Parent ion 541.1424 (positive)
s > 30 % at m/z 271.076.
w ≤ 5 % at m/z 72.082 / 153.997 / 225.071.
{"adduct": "[2M+H]+", "formula": "C11H14N2O4S", "smiles": "C(=O)(c1ccc(C(N)=O)s1)N(CCC)CC(=O)O", "instrument": "Bruker timsTOF Pro 2", "collision_energy": "20 eV", "ccs": "212.6"}
